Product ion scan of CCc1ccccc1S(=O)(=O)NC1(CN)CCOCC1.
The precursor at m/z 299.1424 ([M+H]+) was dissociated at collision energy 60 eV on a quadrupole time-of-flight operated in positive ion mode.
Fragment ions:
77.040 -> 999
79.055 -> 343 [C6H7+]
80.050 -> 214 [C5H6N+]
81.057 -> 448 [C5H7N+]
96.082 -> 82 [C6H10N+]
97.065 -> 357 [C6H9O+]
105.073 -> 167
179.079 -> 115
